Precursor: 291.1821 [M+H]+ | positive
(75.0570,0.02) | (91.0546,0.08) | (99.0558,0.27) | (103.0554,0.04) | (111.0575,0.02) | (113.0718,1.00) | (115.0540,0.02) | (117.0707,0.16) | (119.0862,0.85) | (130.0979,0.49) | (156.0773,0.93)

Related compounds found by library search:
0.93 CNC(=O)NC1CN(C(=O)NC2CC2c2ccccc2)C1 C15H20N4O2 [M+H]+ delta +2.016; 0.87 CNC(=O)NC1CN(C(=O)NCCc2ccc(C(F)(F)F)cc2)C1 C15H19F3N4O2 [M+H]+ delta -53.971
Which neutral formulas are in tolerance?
C15H22N4O2 (+1.9 ppm), C14H27ClN2O2 (-4.4 ppm), C10H22F4N4O (+6.4 ppm); 11 CHNOPSFCl formulas within 10 ppm
Provide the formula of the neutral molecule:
C15H22N4O2
Suggested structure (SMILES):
CNC(=O)NC1CN(C(=O)NCCc2cccc(C)c2)C1
Compound:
3-[(methylcarbamoyl)amino]-N-[2-(3-methylphenyl)ethyl]azetidine-1-carboxamide
MS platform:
Bruker timsTOF Pro 2
Which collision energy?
40 eV
CCS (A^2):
166.9
